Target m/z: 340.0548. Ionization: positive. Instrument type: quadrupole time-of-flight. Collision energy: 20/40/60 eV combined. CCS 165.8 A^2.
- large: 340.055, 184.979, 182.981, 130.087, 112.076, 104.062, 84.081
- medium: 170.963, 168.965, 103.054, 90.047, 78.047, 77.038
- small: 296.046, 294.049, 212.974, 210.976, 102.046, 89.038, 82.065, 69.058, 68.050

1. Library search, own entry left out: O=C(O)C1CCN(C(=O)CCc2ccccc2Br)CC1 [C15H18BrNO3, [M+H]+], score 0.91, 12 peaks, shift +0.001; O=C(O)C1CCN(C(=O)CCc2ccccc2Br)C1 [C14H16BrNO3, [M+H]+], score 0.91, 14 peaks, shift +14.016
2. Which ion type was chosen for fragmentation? [M+H]+
3. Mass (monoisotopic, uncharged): 339.0470
4. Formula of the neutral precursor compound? C15H18BrNO3
5. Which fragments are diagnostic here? 77.038 = phenyl
6. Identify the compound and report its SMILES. CC1(C(=O)O)CCN(C(=O)CCc2ccccc2Br)C1
